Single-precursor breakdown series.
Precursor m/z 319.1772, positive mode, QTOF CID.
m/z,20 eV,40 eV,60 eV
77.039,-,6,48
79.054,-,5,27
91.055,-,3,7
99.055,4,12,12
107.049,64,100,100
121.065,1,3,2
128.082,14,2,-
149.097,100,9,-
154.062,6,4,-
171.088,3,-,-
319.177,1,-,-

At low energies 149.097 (C10H13O+) dominates the spectrum; 107.049 (C7H7O+) does so at high energies.
Q: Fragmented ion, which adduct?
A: [M+H]+
Q: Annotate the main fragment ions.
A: 149.097 C10H13O+, 128.082 C5H10N3O+, 107.049 C7H7O+, 99.055 C4H7N2O+, 79.054 C6H7+, 77.039 C6H5+
Q: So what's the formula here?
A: C16H22N4O3
Q: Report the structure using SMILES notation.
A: Cc1noc(CCNC(=O)NCc2ccccc2OC(C)C)n1
